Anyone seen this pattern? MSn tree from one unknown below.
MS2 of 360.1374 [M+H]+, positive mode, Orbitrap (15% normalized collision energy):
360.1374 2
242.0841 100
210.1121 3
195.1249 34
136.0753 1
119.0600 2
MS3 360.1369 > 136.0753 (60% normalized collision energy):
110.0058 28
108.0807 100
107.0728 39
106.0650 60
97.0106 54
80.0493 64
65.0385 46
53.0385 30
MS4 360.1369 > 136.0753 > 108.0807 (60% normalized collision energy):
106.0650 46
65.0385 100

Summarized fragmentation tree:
C18H22N3O3S+ -(C10H12N2O2S)-> C8H10NO+ -(CO)-> C7H10N+
Neutral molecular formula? C18H21N3O3S
Molecular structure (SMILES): COCCCOc1ccnc(C[S+]([O-])c2nc3ccccc3[nH]2)c1C
Any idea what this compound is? Rabeprazole
